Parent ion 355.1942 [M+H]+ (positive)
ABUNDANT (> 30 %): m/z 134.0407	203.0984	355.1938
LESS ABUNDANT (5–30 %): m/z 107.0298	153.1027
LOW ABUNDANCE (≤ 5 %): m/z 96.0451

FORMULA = C20H23FN4O
FRAGMENTS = 203.0984 C12H12FN2+, 153.1027 C8H13N2O+, 134.0407 C8H5FN+, 107.0298 C7H4F+
SMILES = CN(C)Cc1cc(OC2CCN(Cc3cccc(C#N)c3F)C2)ccn1
INSTRUMENT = Bruker timsTOF Pro 2
COLLISION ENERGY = stepped 20/40/60 eV
CCS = 178.5
